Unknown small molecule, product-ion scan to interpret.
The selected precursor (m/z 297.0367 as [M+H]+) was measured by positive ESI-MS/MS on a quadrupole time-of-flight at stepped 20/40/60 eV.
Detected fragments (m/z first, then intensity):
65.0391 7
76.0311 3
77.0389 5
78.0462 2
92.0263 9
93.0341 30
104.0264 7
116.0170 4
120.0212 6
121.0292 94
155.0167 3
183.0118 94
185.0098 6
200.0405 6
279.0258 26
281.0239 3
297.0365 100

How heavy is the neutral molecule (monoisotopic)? 296.0289. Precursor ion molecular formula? C12H13N2O3S2+. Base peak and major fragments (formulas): 279.0258 C12H11N2O2S2+, 183.0118 C8H7O3S+, 104.0264 C7H4O+. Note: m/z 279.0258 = C12H11N2O2S2+. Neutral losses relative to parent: H2O (water) to 279.0258. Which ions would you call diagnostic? 77.0389 = phenyl. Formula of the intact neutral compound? C12H12N2O3S2. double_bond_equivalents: 8. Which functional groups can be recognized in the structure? amide; benzene ring; thiazole. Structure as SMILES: c1cc(C(=O)Nc2ncc(C)s2)ccc1S(C)(=O)=O.
